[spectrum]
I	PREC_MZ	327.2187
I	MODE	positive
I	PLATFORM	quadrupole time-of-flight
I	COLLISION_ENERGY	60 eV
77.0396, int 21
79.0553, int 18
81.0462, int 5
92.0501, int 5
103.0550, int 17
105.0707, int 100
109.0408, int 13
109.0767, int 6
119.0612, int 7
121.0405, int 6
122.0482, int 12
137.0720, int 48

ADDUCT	[M+H]+
FORMULA	C19H26N4O
SMILES	Cc1cccc(CN2CCC(NC(=O)c3cn[nH]c3C(C)C)C2)c1
